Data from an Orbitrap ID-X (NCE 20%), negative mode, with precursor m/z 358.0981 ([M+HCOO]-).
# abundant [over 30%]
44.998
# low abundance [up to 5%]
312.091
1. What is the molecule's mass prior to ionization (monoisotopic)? 313.1000
2. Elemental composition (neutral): C16H21Cl2NO
3. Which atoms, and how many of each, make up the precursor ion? C17H22Cl2NO3-
4. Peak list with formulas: 312.091 C16H20Cl2NO-
5. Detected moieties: amide; benzene ring; aryl chloride
6. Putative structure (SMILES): C(CC(=O)NCc1ccc(Cl)c(Cl)c1)C1CCCCC1
